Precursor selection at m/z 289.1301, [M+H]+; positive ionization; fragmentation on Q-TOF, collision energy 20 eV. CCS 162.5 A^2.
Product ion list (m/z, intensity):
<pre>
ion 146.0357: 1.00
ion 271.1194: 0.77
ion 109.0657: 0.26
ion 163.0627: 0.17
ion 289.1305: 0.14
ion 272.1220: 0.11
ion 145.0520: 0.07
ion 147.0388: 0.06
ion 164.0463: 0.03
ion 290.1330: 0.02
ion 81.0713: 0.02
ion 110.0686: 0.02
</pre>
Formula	C14H16N4O3
Smiles	O=C(NC1CCCCC1C(=O)O)c1cnn2cccnc12
